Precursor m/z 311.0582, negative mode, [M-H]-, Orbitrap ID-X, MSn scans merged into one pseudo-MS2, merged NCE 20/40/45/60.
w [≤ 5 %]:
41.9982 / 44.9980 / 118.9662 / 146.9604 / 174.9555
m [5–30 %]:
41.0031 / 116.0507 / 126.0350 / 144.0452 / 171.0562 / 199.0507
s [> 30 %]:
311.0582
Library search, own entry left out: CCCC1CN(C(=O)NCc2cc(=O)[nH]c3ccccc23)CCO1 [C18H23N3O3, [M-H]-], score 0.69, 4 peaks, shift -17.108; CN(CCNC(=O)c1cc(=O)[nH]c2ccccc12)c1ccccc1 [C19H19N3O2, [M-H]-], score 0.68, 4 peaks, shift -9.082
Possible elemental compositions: C15H9FN4O3 (-1.3 ppm), C12H18F2O3S2 (-3.4 ppm), C17H13ClN2O2 (-3.5 ppm), C18H16OS2 (+3.9 ppm), C10H17F5OS2 (+4.4 ppm); 38 CHNOPSFCl formulas within 5 ppm
Which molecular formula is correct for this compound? C17H13ClN2O2
In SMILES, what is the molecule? C(NC(=O)c1cccc(Cl)c1)c1cncc(-c2ccco2)c1
